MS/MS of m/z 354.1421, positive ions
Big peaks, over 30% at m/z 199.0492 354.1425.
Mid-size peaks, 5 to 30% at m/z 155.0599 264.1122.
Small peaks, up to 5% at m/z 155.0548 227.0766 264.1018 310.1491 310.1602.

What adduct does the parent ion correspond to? [M+Na]+
Formula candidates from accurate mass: C17H21N3O4 (-1.0 ppm), C14H22FN3O5 (-4.4 ppm), C18H17N7 (-5.0 ppm), C10H26FN5O2S2 (+5.1 ppm); 45 CHNOPSFCl formulas within 10 ppm
What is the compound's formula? C17H21N3O4
Functional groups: ester; carbamate; pyridine; piperidine; imidazole
Elucidated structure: CCOC(=O)N1CCC(OC(=O)c2cn3ccc(C)cc3n2)CC1
State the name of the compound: ethyl 4-{7-methylimidazo[1,2-a]pyridine-2-carbonyloxy}piperidine-1-carboxylate
MS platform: Bruker timsTOF Pro 2
Which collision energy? 20 eV
Collision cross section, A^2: 180.3
